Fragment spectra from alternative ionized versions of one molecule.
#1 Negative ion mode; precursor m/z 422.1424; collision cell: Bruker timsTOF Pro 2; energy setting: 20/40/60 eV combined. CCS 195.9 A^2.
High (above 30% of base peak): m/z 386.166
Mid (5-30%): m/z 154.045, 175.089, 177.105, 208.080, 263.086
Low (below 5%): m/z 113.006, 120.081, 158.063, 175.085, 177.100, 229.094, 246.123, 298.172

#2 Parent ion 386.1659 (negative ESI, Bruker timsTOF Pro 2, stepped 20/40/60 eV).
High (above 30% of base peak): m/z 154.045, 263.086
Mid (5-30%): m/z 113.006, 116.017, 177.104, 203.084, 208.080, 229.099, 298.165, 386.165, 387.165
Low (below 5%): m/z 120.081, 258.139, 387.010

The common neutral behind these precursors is 387.1730 from 422.1424 as [M+Cl]-; 387.1732 from 386.1659 as [M-H]-.
{"formula": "C19H25N5O2S", "fragments": "from the [M-H]- precursor, 263.086 C13H15N2O2S-, 177.104 C10H13N2O-, 154.045 C6H8N3S-, 120.081 C8H10N-, 116.017 C4H6NOS-", "smiles": "N(C(=O)CNC(=O)C(C)Sc1nnc(C)n1CC=C)c1c(C)cccc1C"}
